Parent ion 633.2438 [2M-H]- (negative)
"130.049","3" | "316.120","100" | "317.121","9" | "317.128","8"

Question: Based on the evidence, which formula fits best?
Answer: C17H19NO5
Question: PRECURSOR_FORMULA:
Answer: C34H37N2O10-
Question: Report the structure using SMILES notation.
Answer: Cc1ccc2c(CC(=O)N3CCOC(C(=O)O)C3)coc2c1C
Question: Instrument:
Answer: Bruker timsTOF Pro 2
Question: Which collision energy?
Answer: 20 eV
Question: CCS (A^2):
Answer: 241.1
